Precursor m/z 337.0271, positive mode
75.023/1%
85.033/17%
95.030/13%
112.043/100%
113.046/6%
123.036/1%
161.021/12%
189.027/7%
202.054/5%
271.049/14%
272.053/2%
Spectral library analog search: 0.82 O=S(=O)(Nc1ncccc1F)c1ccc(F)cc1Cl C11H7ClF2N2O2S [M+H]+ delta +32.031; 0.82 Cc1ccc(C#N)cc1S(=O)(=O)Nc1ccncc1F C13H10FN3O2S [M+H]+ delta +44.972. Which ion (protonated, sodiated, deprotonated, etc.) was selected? [M+H]+. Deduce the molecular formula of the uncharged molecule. C12H8F4N2O3S. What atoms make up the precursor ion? C12H9F4N2O3S+. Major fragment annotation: 161.021 C7H4F3O+; 112.043 C5H5FN2+. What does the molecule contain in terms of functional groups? sulfonamide; benzene ring; pyridine; trifluoromethyl; aryl fluoride. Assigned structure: c1(F)cccnc1NS(=O)(=O)c1cccc(OC(F)(F)F)c1. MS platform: Bruker timsTOF Pro 2. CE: 40 eV. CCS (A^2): 165.5.
